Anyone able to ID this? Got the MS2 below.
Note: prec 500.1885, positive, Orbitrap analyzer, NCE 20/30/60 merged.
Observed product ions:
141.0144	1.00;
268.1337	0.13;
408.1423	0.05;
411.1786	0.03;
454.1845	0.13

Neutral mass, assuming [M+H]+: 500.1885 - 1.0073 = 499.1812 Da.
Considering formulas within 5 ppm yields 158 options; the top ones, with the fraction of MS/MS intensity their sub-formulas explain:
C14H35ClN5O10P +0.4 ppm, 100%
C22H25N7O7 -0.6 ppm, 100%
C24H28F3NO7 -1.1 ppm, 100%
C27H27F2NO6 +1.2 ppm, 100%
Fragment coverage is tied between C27H27F2NO6 and C22H25N7O7; the assignment is C27H27F2NO6 (+1.2 ppm, RDBE 14).
Proposed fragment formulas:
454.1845 C26H26F2NO4+, loss of formic acid (or H2O + CO) (CH2O2)
408.1423 C24H20F2NO3+, loss of C3H8O3
268.1337 C17H18NO2+, loss of C10H10F2O4
141.0144 C7H3F2O+, loss of C20H25NO5
Pieces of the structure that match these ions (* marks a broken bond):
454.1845 *C(Cc1ccc(-c2c(OC)cc(COCC)cc2OC)cc1)NC(=O)c1c(F)cccc1F
408.1423 *Cc1cc(OC)c(-c2ccc(CC(*)NC(=O)c3c(F)cccc3F)cc2)c(OC)c1
141.0144 *C(=O)c1c(F)cccc1F
Spectrum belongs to Firategrast (C27H27F2NO6); structure given as CCOCc1cc(OC)c(-c2ccc(CC(NC(=O)c3c(F)cccc3F)C(=O)O)cc2)c(OC)c1.
What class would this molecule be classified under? Carboxylic acids and derivatives / Amino acids, peptides, and analogues
